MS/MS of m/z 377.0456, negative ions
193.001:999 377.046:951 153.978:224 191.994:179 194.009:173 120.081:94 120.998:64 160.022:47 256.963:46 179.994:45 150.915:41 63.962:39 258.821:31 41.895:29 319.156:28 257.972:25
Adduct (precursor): [M-H]-. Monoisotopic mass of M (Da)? 378.0530. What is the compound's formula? C17H18N2O2S3. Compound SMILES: CCc1ccccc1NS(=O)(=O)c1cc(-c2nc(C)cs2)sc1C. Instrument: Orbitrap ID-X. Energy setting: stepped or merged NCE 20/45/60.
